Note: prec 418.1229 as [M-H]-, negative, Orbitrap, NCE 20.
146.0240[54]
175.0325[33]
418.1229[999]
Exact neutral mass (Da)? 419.1304
Chemical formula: C23H21N3O3S
Suggested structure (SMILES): c1cccc2c1C(=O)N(C(CC(C)C)C(=O)Nc1nc(-c3ccccc3)cs1)C2=O
Which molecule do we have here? 2-(1,3-dioxo-1,3-dihydro-2H-isoindol-2-yl)-4-methyl-N-(4-phenyl-1,3-thiazol-2-yl)pentanamide
